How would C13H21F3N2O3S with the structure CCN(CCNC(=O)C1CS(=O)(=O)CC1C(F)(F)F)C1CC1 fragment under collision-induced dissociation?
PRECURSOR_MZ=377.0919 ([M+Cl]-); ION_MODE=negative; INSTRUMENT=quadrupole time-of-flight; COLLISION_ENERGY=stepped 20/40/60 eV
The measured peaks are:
377.0924 941
341.1131 35
321.1087 999
166.9981 400
119.0303 236
103.0360 30
99.0251 169
